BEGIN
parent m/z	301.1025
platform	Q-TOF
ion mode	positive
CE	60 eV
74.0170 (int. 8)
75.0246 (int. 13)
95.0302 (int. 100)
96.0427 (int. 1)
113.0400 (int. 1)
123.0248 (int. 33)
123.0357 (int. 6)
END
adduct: [M+H]+
formula: C13H17FN2O3S
smiles: CCNS(=O)(=O)C1CCN(C(=O)c2ccc(F)cc2)C1
